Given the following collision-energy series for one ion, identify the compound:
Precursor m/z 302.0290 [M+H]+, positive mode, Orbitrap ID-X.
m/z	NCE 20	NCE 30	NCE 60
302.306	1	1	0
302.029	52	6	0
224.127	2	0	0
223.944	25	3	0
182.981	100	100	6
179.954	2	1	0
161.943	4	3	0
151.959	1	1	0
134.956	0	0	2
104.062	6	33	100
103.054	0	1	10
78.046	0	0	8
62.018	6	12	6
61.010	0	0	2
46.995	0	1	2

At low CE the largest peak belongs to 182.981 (C8H8Br+); by high CE, 104.062 (C8H8+) is largest.
1. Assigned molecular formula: C14H12BrN3
2. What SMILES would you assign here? N#Cc1cccnc1NCCc1ccc(Br)cc1
